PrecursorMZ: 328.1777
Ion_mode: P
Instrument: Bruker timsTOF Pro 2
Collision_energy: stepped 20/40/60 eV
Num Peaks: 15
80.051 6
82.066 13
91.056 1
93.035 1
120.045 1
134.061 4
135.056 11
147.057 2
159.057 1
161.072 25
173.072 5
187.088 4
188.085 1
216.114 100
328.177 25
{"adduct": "[M+H]+", "formula": "C17H21N5O2", "smiles": "CC(C)c1noc(CN2CCN(c3nc4ccccc4o3)CC2)n1"}
